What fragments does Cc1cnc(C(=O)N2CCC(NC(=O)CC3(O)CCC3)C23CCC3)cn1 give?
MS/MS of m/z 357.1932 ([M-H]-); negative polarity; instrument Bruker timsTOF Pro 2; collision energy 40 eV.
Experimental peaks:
135.0563 100 C7H7N2O-
287.1523 59 C15H19N4O2-
85.0660 49 C5H9O-
136.0519 49 C6H6N3O-
138.0930 34 C8H12NO-
259.1189 21 C13H15N4O2-
93.0457 15 C5H5N2-
217.1104 11 C11H13N4O-
287.1622 10
107.0609 9
228.1152 5 C13H14N3O-
98.0600 4 C5H8NO-
